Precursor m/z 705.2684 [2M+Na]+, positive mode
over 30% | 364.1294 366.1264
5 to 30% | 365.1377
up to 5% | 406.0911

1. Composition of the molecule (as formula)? C17H24ClNO4
2. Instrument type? Bruker timsTOF Pro 2
3. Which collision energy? 40 eV
4. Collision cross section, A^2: 257.8
